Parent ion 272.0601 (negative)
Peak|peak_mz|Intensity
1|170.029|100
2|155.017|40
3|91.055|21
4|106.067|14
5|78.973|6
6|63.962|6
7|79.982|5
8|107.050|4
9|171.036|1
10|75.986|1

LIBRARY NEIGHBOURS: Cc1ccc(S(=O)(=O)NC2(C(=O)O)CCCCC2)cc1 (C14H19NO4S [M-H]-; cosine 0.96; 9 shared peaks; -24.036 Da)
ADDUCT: [M-H]-
NEUTRAL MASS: 273.0671
CANDIDATE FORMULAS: C11H15NO5S (+1.0 ppm), C8H16FNO6S (-3.1 ppm), C8H13F2NO7 (+5.0 ppm), C9H18ClFNO3P (-8.5 ppm); 33 CHNOPSFCl formulas within 10 ppm
FORMULA: C11H15NO5S
RDBE: 5
SMILES: Cc1ccc(C(=O)O)cc1S(=O)(=O)NCC(C)O
INSTRUMENT: Bruker timsTOF Pro 2
COLLISION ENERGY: 40 eV
CCS: 156.2
